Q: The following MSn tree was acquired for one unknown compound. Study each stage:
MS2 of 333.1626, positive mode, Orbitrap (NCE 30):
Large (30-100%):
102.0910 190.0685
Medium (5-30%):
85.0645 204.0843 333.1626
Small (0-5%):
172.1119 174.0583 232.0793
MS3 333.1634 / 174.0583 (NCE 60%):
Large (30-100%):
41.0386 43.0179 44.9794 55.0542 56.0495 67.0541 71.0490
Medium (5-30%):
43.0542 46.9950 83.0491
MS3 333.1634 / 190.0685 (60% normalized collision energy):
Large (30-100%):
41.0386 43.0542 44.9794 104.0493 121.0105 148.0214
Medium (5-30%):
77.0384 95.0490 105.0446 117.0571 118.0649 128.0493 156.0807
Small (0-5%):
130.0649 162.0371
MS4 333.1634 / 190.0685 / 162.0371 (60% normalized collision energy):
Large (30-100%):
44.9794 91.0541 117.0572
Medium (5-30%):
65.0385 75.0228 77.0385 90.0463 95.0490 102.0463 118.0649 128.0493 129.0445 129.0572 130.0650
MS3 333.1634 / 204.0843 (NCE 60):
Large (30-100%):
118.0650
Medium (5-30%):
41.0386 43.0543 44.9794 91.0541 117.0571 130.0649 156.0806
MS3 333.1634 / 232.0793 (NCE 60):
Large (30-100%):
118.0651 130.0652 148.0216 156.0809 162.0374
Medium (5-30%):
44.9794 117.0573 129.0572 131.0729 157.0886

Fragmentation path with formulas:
C18H25N2O2S+, minus C11H13N gives C7H12NO2S+
C18H25N2O2S+, minus C7H13NO2 gives C11H12NS+, minus C2H4 gives C9H8NS+
C18H25N2O2S+, minus C6H11NO2 gives C12H14NS+
C18H25N2O2S+, minus C5H11NO gives C13H14NOS+
Question: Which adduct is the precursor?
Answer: [M+H]+
Question: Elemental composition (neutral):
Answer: C18H24N2O2S
Question: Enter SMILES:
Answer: CCCn1cc(SCC(=O)NCC2CCCO2)c2ccccc21
